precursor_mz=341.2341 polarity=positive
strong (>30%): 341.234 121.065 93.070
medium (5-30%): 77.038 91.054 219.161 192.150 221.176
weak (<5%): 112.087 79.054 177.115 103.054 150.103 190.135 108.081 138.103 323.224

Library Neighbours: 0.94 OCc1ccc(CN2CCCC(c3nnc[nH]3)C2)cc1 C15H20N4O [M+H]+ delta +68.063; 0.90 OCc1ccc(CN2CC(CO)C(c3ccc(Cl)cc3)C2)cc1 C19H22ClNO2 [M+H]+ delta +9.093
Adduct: [M+H]+
Formula: C20H28N4O
Precursor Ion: C20H29N4O+
Groups: alcohol, tertiary amine, benzene ring, pyrrolidine
Smiles: CC(C)c1n[nH]c(C2CN(Cc3ccc(CO)cc3)CC2C2CC2)n1
Instrument: Bruker timsTOF Pro 2
Collision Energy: stepped 20/40/60 eV
Ccs: 187.6
